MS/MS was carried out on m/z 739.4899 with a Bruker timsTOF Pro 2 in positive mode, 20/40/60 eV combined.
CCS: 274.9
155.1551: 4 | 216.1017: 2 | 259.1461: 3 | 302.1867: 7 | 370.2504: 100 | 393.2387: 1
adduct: [2M+H]+
formula: C22H31N3O2
fragments: 370.2504 C22H32N3O2+; 302.1867 C17H24N3O2+; 155.1551 C9H19N2+
name: 3-(4-cyclopentylpiperazine-1-carbonyl)-1-(3,5-dimethylphenyl)pyrrolidin-2-one
smiles: Cc1cc(C)cc(N2CCC(C(=O)N3CCN(C4CCCC4)CC3)C2=O)c1
